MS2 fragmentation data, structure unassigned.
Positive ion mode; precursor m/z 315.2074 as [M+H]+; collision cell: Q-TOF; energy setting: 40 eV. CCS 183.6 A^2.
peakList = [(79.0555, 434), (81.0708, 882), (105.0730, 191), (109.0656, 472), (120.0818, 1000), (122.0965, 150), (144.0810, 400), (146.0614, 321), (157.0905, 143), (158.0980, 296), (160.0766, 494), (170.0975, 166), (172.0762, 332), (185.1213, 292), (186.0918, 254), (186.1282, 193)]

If [M+H]+ is correct, the neutral compound is 315.2074 - 1.0073 = 314.2001 Da.
Mass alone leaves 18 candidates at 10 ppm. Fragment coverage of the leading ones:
C19H26N2O2 +2.2 ppm, 97%
C14H27ClN6 +4.9 ppm, 62%
C12H23FN8O +7.1 ppm, 67%
C14H24F2N6 -9.3 ppm, 56%
Result: C19H26N2O2 explains the most MS/MS signal at +2.2 ppm, RDBE 8.
Major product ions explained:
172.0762 C11H10NO+, loss of C8H17NO
160.0766 C10H10NO+, loss of C9H17NO
144.0810 C10H10N+, loss of C9H17NO2
120.0818 C8H10N+, loss of C11H17NO2
109.0656 C7H9O+, loss of C12H18N2O
81.0708 C6H9+, loss of C13H18N2O2
79.0555 C6H7+, loss of C13H20N2O2
The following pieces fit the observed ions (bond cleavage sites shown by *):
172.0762 *c1ccc(CN2CCOCC2)cc1*
120.0818 *Cc1ccc(C)c(N*)c1
109.0656 *C(=O)C1CC2(CC2)C1
81.0708 *C1CC2(CC2)C1
Output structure Cc1ccc(CN2CCOCC2)cc1NC(=O)C1CC2(CC2)C1, formula C19H26N2O2.
